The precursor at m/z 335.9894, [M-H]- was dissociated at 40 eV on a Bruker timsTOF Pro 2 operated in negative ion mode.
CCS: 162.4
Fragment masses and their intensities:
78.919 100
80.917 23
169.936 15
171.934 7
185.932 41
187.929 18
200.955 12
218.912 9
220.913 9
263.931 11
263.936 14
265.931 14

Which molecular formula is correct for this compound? C11H16BrNO4S. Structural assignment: CCC(CO)NS(=O)(=O)c1cc(Br)ccc1OC. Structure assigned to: 5-bromo-N-(1-hydroxybutan-2-yl)-2-methoxybenzene-1-sulfonamide.
